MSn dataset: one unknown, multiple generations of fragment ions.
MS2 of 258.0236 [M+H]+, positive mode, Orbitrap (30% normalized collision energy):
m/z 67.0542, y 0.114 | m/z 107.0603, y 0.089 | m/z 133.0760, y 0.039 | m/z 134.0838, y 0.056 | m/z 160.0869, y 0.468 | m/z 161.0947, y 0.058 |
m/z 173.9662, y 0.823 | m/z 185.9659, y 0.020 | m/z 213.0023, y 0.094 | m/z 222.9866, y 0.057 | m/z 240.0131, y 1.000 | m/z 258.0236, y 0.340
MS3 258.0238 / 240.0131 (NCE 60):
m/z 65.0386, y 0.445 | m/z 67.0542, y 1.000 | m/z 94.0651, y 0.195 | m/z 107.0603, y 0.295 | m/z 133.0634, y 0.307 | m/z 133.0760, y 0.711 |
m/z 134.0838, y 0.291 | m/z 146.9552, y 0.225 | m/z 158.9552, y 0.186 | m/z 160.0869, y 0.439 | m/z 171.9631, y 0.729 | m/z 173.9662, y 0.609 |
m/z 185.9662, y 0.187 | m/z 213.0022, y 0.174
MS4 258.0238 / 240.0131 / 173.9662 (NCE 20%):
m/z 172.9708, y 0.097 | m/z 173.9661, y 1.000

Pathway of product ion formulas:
C9H13BrN3O+, minus H2O gives C9H11BrN3+, minus C5H6 gives C4H5BrN3+
FORMULA: C9H12BrN3O
SMILES: OC1(CNc2ncncc2Br)CCC1
